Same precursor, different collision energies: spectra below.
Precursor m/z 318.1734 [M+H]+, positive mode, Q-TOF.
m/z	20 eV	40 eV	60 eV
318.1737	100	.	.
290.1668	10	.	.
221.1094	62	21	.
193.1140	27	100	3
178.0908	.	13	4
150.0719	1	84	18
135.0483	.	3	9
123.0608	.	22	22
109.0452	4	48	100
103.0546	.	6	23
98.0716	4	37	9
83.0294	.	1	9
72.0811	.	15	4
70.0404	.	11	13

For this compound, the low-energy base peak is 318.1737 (C16H21FN5O+) and the high-energy base peak is 109.0452 (C7H6F+).
Question: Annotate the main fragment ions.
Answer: 221.1094 C12H14FN2O+, 193.1140 C11H14FN2+, 178.0908 C10H11FN2+, 150.0719 C9H9FN+, 123.0608 C8H8F+, 109.0452 C7H6F+, 103.0546 C8H7+, 98.0716 C4H8N3+
Question: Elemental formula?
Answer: C16H20FN5O
Question: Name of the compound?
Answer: 4-[(1-ethyl-1H-1,2,3-triazol-5-yl)methyl]-1-[(3-fluorophenyl)methyl]piperazin-2-one
Question: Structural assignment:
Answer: CCn1nncc1CN1CCN(Cc2cccc(F)c2)C(=O)C1
